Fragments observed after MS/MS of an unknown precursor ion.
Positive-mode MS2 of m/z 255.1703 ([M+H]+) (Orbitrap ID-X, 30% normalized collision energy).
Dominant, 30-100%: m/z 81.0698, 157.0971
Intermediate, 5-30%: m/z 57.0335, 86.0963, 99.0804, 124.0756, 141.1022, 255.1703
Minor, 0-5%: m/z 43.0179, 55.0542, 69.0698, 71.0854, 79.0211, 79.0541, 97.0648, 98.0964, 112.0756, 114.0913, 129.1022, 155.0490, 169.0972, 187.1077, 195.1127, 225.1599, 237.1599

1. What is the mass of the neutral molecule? 254.1630
2. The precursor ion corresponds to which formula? C13H23N2O3+
3. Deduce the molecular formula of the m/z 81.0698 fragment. C6H9+
4. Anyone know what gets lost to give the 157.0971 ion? C6H10O
5. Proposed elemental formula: C13H22N2O3
6. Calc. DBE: 4
7. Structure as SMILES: CCC1(CC)NC(=O)N(CC2CCCOC2)C1=O
